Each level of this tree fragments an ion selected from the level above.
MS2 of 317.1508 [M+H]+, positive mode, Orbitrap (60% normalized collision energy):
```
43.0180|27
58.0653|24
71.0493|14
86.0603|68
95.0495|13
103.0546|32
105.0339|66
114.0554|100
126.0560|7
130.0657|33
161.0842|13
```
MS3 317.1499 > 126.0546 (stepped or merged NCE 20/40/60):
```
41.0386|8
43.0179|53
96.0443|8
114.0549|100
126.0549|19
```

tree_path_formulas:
C17H21N2O4+ -(C11H13NO2)-> C6H8NO2+
{"formula": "C17H20N2O4", "smiles": "O=C(Cc1cc(-c2ccccc2)on1)N1CCOCC1CCO"}
